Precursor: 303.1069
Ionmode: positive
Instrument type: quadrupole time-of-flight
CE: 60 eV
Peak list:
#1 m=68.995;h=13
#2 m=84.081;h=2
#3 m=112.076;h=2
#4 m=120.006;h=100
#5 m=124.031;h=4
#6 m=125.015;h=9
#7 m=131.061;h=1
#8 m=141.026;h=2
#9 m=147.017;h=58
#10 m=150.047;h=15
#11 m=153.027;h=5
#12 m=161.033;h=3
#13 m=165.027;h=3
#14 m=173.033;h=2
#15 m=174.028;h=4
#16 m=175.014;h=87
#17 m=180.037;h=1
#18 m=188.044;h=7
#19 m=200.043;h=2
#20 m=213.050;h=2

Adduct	[M+H]+
Neutral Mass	302.0991
Precursor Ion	C12H14F3N4O2+
Fragments	188.044 C7H5F3N3+, 174.028 C6H3F3N3+, 147.017 C5H2F3N2+, 68.995 CF3+
Formula	C12H13F3N4O2
Rdbe	7
Groups	amide; lactam; pyrimidine; trifluoromethyl
Smiles	CN1CC(NC(=O)c2cnc(C(F)(F)F)nc2)CCC1=O
